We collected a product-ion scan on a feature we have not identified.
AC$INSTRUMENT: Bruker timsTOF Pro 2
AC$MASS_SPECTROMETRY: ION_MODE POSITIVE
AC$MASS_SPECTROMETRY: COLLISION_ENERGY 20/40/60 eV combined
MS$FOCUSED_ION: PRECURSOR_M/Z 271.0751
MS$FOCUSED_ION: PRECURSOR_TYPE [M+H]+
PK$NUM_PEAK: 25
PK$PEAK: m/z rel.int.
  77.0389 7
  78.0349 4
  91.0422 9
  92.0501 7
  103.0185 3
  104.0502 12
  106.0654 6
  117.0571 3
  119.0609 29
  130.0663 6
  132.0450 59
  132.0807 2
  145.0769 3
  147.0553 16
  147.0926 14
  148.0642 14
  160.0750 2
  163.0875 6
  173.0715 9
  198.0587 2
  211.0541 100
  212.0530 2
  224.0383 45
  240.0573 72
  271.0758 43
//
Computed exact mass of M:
270.0674
Proposed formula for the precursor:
C11H15N2O4S+
Annotate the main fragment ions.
240.0573 C10H12N2O3S+, 224.0383 C10H10NO3S+, 211.0541 C9H11N2O2S+, 148.0642 C8H8N2O+, 147.0926 C9H11N2+, 147.0553 C8H7N2O+, 132.0450 C8H6NO+, 119.0609 C7H7N2+
What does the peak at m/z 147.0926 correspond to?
C9H11N2+
Interpret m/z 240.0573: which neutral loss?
CH3O
Notable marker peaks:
77.0389 = phenyl
Formula:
C11H14N2O4S
Compute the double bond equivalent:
6
Structural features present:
amide, aniline nitrogen, sulfonamide, benzene ring
Predicted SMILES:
N1(c2ccc(C(=O)NOC)cc2)CCCS1(=O)=O
Identity:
4-(1,1-dioxo-1lambda6,2-thiazolidin-2-yl)-N-methoxybenzamide
